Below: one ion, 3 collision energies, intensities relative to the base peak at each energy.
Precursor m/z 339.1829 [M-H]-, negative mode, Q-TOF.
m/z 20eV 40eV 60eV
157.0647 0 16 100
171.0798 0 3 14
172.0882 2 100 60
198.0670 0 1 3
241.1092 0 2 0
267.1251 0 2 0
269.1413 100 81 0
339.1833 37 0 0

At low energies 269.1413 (C15H17N4O-) dominates the spectrum; 157.0647 (C11H9O-) does so at high energies.
Q: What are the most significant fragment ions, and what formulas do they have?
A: 269.1413 C15H17N4O-, 172.0882 C10H10N3-, 157.0647 C11H9O-
Q: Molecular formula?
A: C19H24N4O2
Q: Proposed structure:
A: CCCC(=O)N1CCCC1C(=O)Nc1ccc(-c2ncc(C)[nH]2)cc1
